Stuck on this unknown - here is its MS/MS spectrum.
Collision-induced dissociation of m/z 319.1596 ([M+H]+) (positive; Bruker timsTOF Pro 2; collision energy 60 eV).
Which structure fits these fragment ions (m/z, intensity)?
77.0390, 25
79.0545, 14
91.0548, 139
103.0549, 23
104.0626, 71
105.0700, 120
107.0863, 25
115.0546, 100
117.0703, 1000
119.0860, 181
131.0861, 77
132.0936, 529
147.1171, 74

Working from [M+H]+: M = 319.1596 - 1.0073 = 318.1523 Da.
My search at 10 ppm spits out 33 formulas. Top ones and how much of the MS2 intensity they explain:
C11H17F3N8 -1.6 ppm, 99%
C16H22N4OS +2.8 ppm, 99%
C17H23N2O2P +8.2 ppm, 100%
On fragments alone C16H22N4OS and C17H23N2O2P are a draw. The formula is C16H22N4OS (+2.8 ppm, RDBE 8).
Peak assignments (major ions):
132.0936 C10H12+, loss of C6H11N4OS
119.0860 C9H11+, loss of C7H12N4OS
117.0703 C9H9+, loss of C7H14N4OS
115.0546 C9H7+, loss of C7H16N4OS
91.0548 C7H7+, loss of C9H16N4OS; benzyl/tropylium
Substructure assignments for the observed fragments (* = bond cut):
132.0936 *c1ccc(C(C)(C)C)cc1
91.0548 *Cc1ccc(*)cc1
Confirmed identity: 2-(3-{[(4-tert-butylphenyl)methyl]sulfanyl}-5-methyl-4H-1,2,4-triazol-4-yl)acetamide, C16H22N4OS, Cc1nnc(SCc2ccc(C(C)(C)C)cc2)n1CC(N)=O
